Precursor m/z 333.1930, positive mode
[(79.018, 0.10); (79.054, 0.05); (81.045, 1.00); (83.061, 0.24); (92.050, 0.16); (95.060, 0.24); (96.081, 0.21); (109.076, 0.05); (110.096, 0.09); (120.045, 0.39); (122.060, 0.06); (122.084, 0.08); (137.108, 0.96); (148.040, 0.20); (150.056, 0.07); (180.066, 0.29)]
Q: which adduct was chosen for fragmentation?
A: [M+H]+
Q: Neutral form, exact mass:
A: 332.1848
Q: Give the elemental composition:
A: C17H24N4O3
Q: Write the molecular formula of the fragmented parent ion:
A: C17H25N4O3+
Q: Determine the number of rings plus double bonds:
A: 8
Q: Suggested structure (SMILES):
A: COC(=O)c1c(C)[nH]c(C(=O)NCc2nccn2CC(C)C)c1C
Q: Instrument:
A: Bruker timsTOF Pro 2
Q: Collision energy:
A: 60 eV
Q: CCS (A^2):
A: 186.9
